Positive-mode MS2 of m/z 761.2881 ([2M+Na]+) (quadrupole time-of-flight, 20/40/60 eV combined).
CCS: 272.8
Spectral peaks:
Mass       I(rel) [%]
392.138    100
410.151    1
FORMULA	C20H20FN3O3
